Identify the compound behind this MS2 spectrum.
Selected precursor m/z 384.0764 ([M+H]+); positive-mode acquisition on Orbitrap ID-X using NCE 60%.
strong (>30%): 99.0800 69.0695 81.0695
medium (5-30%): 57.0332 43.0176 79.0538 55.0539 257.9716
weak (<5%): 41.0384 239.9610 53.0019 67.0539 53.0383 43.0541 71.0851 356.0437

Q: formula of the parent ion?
C18H20Cl2NO4+
What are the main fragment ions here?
99.0800 C6H11O+, 81.0695 C6H9+, 69.0695 C5H9+, 57.0332 C3H5O+, 43.0176 C2H3O+
For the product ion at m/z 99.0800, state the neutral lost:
C12H9Cl2NO3
Write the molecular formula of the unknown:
C18H19Cl2NO4
What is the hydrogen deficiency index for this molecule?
9
What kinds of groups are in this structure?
ester, benzene ring, pyridine, aryl chloride
Structure, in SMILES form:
CCOC(=O)c1cn(CC2CCOCC2)c2cc(Cl)cc(Cl)c2c1=O
